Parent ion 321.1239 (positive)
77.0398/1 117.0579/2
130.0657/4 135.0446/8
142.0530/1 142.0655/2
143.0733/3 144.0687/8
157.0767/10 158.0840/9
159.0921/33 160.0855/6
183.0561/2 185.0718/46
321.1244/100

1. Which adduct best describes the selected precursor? [M+H]+
2. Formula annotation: C19H16N2O3
3. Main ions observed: 185.0718 C11H9N2O+, 159.0921 C10H11N2+, 158.0840 C10H10N2+, 157.0767 C10H9N2+, 144.0687 C9H8N2+, 135.0446 C8H7O2+, 130.0657 C9H8N+
4. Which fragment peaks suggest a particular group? 135.0446 = methylenedioxybenzyl or methoxybenzoyl
5. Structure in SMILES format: Cc1ccc(NC(=O)Cc2ccc3c(c2)OCO3)c2cccnc12
6. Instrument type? Bruker timsTOF Pro 2
7. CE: 20/40/60 eV combined
8. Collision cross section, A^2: 178.1
